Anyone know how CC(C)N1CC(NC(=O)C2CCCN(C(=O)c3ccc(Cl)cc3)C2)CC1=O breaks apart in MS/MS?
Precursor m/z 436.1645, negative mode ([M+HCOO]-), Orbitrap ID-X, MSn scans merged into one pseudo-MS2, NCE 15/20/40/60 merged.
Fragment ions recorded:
390.1592[100] (C20H25ClN3O3-),
41.9984[70] (CNO-),
222.0691[42] (C12H13ClNO-),
98.0611[23] (C5H8NO-),
154.0065[19] (C7H5ClNO-),
265.0751[17] (C13H14ClN2O2-),
44.9977[17],
111.0008[16] (C6H4Cl-),
80.0506[7] (C5H6N-),
180.0219[6] (C9H7ClNO-),
235.0645[5] (C12H12ClN2O-),
124.0770[4] (C7H10NO-)
